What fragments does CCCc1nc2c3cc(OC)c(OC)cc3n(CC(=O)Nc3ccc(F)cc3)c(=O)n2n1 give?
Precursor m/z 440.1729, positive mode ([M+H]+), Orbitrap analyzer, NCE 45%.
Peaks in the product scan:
**over 30%** 275.150, 301.129, 111.055
**5 to 30%** 289.129, 260.126, 259.119, 204.053
**up to 5%** 85.076, 273.134, 273.098, 247.131, 231.124, 440.172
